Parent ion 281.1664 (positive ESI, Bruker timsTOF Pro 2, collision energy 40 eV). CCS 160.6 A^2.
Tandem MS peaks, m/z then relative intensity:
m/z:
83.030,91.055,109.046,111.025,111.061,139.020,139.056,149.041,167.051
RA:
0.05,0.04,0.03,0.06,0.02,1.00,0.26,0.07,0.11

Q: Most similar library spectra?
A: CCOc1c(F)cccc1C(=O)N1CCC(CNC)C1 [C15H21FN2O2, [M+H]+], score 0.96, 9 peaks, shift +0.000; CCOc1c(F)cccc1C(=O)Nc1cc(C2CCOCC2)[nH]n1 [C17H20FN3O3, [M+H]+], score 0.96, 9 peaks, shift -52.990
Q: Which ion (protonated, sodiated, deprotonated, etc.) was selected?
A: [M+H]+
Q: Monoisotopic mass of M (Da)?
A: 280.1587
Q: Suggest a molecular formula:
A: C15H21FN2O2
Q: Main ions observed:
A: 167.051 C9H8FO2+; 139.056 C8H8FO+; 139.020 C7H4FO2+
Q: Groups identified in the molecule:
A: amide, secondary amine, benzene ring, piperidine, aryl fluoride
Q: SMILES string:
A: c1(F)cccc(C(=O)N2CCCC(NC)C2)c1OCC
